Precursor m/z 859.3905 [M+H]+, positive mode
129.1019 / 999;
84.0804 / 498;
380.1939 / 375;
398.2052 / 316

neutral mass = 858.3832
formula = C33H54N12O15
fragments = 129.1019 C6H13N2O+; 84.0804 C5H10N+
smiles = CC(NC(=O)C1CCC(=O)N1)C(=O)NC(CCCCN)C(=O)NC(CO)C(=O)NC(CCC(N)=O)C(=O)NCC(=O)NCC(=O)NC(CO)C(=O)NC(CC(N)=O)C(=O)O
name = Nonathymulin
instrument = Orbitrap ID-X
collision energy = NCE 30
